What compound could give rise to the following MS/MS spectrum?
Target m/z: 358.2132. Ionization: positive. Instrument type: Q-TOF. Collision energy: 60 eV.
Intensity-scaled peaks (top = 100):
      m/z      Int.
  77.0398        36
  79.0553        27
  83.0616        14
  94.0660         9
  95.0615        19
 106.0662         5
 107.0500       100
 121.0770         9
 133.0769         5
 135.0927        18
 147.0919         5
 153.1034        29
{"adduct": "[M+H]+", "formula": "C20H27N3O3", "smiles": "CC(C)Oc1ccccc1CC(=O)N1CC(CO)C(c2cnn(C)c2)C1"}
